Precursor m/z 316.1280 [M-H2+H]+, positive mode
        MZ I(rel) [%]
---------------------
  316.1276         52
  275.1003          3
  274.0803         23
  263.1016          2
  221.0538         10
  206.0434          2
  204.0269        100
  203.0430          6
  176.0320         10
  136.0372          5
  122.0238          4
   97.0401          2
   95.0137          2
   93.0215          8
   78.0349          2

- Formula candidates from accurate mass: C11H19F4N3O3 (+0.4 ppm), C10H24ClN3O6 (+3.2 ppm), C16H19N3O4 (-3.7 ppm); 40 CHNOPSFCl formulas within 10 ppm
- Suggest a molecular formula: C16H19N3O4
- Translate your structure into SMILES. O=C(O)c1ccc2c(c1)CCCN2C(=O)CN1CCNCC1=O
- MS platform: Bruker timsTOF Pro 2
- Energy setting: stepped 20/40/60 eV
- CCS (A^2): 172.6
